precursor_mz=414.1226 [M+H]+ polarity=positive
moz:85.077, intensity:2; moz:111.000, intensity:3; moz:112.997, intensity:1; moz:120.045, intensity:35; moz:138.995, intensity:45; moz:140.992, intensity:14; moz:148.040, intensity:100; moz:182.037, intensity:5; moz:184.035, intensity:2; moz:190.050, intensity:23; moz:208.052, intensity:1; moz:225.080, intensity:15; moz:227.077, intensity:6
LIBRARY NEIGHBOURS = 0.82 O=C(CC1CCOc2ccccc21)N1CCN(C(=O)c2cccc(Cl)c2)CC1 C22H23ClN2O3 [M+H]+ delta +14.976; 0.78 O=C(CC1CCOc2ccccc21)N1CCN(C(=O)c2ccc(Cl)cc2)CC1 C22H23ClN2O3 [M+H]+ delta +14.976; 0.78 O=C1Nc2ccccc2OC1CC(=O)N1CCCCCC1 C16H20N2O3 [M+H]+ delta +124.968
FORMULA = C21H20ClN3O4
FRAGMENTS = 225.080 C11H14ClN2O+; 190.050 C10H8NO3+; 182.037 C9H9ClNO+; 148.040 C8H6NO2+; 138.995 C7H4ClO+; 120.045 C7H6NO+; 111.000 C6H4Cl+
SMILES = O=C1Nc2ccccc2OC1CC(=O)N1CCN(C(=O)c2cccc(Cl)c2)CC1
INSTRUMENT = Bruker timsTOF Pro 2
COLLISION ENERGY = 40 eV
CCS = 198.7
